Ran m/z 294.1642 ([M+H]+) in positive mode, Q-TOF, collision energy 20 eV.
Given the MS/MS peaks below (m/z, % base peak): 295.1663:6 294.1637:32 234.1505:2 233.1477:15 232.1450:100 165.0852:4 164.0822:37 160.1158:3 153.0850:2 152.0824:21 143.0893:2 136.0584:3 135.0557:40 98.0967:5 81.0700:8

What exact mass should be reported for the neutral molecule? 293.1562
Calculated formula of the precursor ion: C15H24N3OS+
Give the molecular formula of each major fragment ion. 232.1450 C13H18N3O+, 164.0822 C8H10N3O+, 152.0824 C7H10N3O+, 135.0557 C7H7N2O+, 81.0700 C6H9+
What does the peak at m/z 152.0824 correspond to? C7H10N3O+
What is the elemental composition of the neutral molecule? C15H23N3OS
Anyone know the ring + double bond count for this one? 6
Connectivity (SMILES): CCSC1CCCCN(C(=O)c2n[nH]c3c2CCC3)C1
